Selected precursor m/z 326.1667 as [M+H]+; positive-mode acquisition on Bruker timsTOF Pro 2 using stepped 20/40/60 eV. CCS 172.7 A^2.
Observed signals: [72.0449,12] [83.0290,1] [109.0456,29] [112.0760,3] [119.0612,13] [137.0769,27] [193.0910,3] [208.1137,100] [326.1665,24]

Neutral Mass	325.1590
Precursor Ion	C19H21FN3O+
Fragments	208.1137 C12H15FNO+; 193.0910 C11H12FNO+; 137.0769 C9H10F+; 112.0760 C6H10NO+; 109.0456 C7H6F+; 72.0449 C3H6NO+
Diagnostic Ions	109.0456 = fluorobenzyl
Formula	C19H20FN3O
Rdbe	11
Groups	amide, benzene ring, imidazole, aryl fluoride
Smiles	c1(C(C)(C)C(=O)NCCn2cnc3ccccc32)ccc(F)cc1
